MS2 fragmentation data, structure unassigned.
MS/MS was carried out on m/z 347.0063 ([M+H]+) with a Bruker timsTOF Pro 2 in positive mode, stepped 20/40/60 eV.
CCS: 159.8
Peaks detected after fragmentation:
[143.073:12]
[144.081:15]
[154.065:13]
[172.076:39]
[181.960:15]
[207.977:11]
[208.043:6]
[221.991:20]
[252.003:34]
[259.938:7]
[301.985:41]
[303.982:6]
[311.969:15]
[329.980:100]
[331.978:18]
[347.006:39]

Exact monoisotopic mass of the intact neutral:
345.9987
Ion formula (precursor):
C12H16BrN2O3S+
Which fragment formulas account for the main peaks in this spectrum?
329.980 C12H13BrNO3S+, 311.969 C12H11BrNO2S+, 301.985 C11H13BrNO2S+, 252.003 C11H11BrNO+, 221.991 C10H9BrN+, 207.977 C9H7BrN+, 181.960 C7H5BrN+, 172.076 C11H10NO+
Assignment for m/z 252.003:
C11H11BrNO+
Determine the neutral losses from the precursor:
H3N (ammonia) to 329.980, CH3NO (formamide (or NH3 + CO)) to 301.985
Formula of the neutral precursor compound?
C12H15BrN2O3S
Note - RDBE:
6
functional_groups:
amide, aniline nitrogen, benzene ring, pyrrolidine, aryl bromide
Structure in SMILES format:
CS(=O)(=O)c1cccc(Br)c1N1CCC(C(N)=O)C1
